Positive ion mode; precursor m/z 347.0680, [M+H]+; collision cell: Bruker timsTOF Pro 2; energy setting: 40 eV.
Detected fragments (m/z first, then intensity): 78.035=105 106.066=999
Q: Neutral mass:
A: 346.0599
Q: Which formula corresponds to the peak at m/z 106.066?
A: C7H8N+
Q: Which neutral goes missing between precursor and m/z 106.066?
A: C7H6F3NO3S
Q: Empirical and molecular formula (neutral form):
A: C14H13F3N2O3S
Q: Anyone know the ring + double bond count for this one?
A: 8
Q: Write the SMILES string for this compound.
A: CC(NS(=O)(=O)c1ccccc1OC(F)(F)F)c1ccccn1
